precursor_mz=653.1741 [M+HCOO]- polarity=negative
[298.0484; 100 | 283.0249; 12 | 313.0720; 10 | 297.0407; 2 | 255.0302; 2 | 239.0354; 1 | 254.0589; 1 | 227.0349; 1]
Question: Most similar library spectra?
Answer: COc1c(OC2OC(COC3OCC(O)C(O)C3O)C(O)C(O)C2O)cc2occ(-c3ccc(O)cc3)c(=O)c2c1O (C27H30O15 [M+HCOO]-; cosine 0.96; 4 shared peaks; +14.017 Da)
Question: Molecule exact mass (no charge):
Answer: 608.1741
Question: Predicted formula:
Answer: C28H32O15
Question: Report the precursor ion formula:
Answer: C29H33O17-
Question: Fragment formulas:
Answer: 313.0720 C17H13O6-; 298.0484 C16H10O6-
Question: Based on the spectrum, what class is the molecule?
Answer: Phenylpropanoids and polyketides > Isoflavonoids
Question: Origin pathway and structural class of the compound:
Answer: Shikimates and Phenylpropanoids / Isoflavonoids / Isoflavones
Question: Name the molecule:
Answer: Kakkalide
Question: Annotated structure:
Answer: COc1ccc(-c2coc3cc(OC4OC(COC5OCC(O)C(O)C5O)C(O)C(O)C4O)c(OC)c(O)c3c2=O)cc1
Question: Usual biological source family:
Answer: Fabaceae
Question: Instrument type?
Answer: Orbitrap ID-X
Question: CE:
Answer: NCE 60%
